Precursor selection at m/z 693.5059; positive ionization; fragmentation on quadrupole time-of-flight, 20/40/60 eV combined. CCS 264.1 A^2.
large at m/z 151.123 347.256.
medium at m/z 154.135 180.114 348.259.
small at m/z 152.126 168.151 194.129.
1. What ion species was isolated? [2M+H]+
2. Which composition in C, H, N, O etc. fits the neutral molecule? C18H30N6O
3. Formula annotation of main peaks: 347.256 C18H31N6O+; 194.129 C10H16N3O+; 180.114 C9H14N3O+; 154.135 C8H16N3+; 151.123 C9H15N2+
4. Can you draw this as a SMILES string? Cc1nn(C)c(C)c1CC(C)NC(=O)Nc1c(C)nn(C(C)C)c1C
